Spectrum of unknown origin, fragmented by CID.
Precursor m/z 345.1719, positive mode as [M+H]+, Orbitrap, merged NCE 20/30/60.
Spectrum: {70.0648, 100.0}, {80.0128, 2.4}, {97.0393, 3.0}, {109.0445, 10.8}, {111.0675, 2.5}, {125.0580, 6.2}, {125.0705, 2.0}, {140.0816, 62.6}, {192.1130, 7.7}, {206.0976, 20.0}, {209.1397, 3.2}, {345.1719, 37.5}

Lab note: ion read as [M+H]+, so M = 345.1719 - 1.0073 = 344.1646 Da.
Even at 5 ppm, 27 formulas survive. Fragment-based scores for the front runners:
C18H21FN4O2 -0.7 ppm, 100%
C11H18F2N10O +3.8 ppm, 100%
C15H22F2N4O3 -4.0 ppm, 100%
On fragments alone C18H21FN4O2 and C11H18F2N10O are a draw. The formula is C18H21FN4O2 (-0.7 ppm, RDBE 10).
Identify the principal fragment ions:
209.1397 C10H17N4O+, loss of C8H5FO
206.0976 C12H13FNO+, loss of C6H9N3O
192.1130 C10H14N3O+, loss of C8H8FNO
140.0816 C6H10N3O+, loss of C12H12FNO
125.0580 C5H7N3O+, loss of C13H15FNO
109.0445 C7H6F+, loss of C11H16N4O2; fluorobenzyl
70.0648 C4H8N+, loss of C14H14FN3O2; pyrrolinium (proline/pyrrolidine immonium)
Cleaved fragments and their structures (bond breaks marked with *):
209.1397 *N1CCC(Oc2ccc(N(C)C)nn2)C1
206.0976 *C1CCN(C(=O)Cc2ccc(F)cc2)C1
192.1130 *CCC(C*)Oc1ccc(N(C)C)nn1
140.0816 *Oc1ccc(N(C)C)nn1
Solution: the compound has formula C18H21FN4O2 and SMILES CN(C)c1ccc(OC2CCN(C(=O)Cc3ccc(F)cc3)C2)nn1.
Why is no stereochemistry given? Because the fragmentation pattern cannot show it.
